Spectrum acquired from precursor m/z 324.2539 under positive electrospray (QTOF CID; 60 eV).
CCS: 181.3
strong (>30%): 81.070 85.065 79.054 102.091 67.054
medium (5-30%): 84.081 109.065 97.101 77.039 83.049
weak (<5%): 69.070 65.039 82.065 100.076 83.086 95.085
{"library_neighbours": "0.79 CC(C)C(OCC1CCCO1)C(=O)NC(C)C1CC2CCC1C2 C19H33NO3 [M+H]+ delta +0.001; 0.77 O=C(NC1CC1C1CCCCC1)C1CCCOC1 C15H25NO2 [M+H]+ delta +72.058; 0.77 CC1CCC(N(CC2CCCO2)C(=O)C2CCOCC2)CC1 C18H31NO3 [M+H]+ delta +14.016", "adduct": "[M+H]+", "neutral_mass": "323.2460", "formula": "C19H33NO3", "precursor_ion": "C19H34NO3+", "fragments": "102.091 C5H12NO+; 85.065 C5H9O+; 81.070 C6H9+; 79.054 C6H7+; 67.054 C5H7+", "rdbe": "4", "smiles": "CC1CCC(N(CC2CCCO2)C(=O)CC2(O)CCCC2)CC1"}
